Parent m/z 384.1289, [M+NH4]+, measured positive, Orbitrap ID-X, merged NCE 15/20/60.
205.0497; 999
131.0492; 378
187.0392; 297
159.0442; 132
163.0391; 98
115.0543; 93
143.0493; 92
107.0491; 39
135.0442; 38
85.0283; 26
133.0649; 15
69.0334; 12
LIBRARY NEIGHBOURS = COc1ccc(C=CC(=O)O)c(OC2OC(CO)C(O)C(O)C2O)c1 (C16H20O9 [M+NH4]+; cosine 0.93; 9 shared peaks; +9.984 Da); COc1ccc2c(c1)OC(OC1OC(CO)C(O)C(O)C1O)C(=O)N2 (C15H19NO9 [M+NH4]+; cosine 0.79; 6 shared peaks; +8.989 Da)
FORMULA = C17H18O9
FRAGMENTS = 205.0497 C11H9O4+, 187.0392 C11H7O3+, 163.0391 C9H7O3+, 159.0442 C10H7O2+, 131.0492 C9H7O+
CLASS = Organic oxygen compounds > Organooxygen compounds > Carbohydrates and carbohydrate conjugates
SMILES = O=C(O)C=Cc1ccc2occc2c1OC1OC(CO)C(O)C(O)C1O
